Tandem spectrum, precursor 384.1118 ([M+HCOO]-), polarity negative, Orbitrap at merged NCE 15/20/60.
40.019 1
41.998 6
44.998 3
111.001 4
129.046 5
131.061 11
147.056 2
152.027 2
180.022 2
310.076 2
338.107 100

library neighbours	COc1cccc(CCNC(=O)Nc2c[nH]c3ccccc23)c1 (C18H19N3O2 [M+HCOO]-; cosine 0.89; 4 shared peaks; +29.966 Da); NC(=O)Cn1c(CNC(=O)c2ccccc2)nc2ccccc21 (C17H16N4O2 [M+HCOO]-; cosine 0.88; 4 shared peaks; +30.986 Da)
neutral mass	339.1138
candidate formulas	C19H18ClN3O (-0.7 ppm), C10H20F3NO8 (-1.5 ppm), C12H15ClFN9 (+3.8 ppm); 32 CHNOPSFCl formulas within 5 ppm
formula	C19H18ClN3O
fragments	338.107 C19H17ClN3O-, 131.061 C8H7N2-, 129.046 C8H5N2-, 111.001 C6H4Cl-, 41.998 CNO-
diagnostic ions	41.998 = cyanate
groups	amide; benzene ring; pyridine; aryl chloride
smiles	O=C(Cc1c[nH]c2ncccc12)NC1(c2ccc(Cl)cc2)CCC1
